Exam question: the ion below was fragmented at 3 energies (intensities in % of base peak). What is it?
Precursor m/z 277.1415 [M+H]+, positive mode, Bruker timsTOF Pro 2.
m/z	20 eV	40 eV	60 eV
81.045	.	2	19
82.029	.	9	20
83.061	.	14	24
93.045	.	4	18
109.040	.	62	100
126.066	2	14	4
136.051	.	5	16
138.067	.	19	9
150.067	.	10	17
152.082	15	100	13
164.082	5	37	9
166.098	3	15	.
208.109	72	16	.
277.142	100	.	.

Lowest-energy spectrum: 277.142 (C12H17N6O2+) on top. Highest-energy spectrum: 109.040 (C5H5N2O+) on top.
1. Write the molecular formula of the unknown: C12H16N6O2
2. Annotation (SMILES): COc1ccnc(N2CCOC(Cn3cncn3)C2)n1
